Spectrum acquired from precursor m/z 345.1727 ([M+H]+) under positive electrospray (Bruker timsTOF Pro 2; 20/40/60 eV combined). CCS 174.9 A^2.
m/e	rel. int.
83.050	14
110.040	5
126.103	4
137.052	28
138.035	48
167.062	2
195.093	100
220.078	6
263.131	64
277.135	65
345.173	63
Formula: C18H21FN4O2
Smiles: CC1CC1C(=O)Nc1ccc(F)cc1C(=O)NCCCn1ccnc1
